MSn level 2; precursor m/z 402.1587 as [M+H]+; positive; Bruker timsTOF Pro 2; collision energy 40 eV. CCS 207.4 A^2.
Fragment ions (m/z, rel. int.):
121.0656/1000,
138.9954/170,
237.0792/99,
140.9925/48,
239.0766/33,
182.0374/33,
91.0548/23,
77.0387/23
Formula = C21H24ClN3O3
Smiles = COc1ccc(CNC(=O)CN2CCN(C(=O)c3ccccc3Cl)CC2)cc1
